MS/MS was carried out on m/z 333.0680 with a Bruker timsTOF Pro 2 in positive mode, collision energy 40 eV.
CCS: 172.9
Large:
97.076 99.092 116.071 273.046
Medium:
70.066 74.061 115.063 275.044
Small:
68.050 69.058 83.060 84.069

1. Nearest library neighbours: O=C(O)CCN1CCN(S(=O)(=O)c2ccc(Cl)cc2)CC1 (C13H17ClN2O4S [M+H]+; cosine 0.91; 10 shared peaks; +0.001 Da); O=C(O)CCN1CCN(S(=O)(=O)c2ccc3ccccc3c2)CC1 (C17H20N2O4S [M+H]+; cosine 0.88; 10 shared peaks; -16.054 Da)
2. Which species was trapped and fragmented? [M+H]+
3. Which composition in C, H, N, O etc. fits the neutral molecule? C13H17ClN2O4S
4. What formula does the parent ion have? C13H18ClN2O4S+
5. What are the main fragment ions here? 273.046 C11H14ClN2O2S+, 116.071 C5H10NO2+, 99.092 C5H11N2+
6. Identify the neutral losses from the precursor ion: C2H4O2 (acetic acid) to 273.046
7. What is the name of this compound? 3-[4-(2-chlorobenzenesulfonyl)piperazin-1-yl]propanoic acid
8. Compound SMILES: O=C(O)CCN1CCN(S(=O)(=O)c2ccccc2Cl)CC1
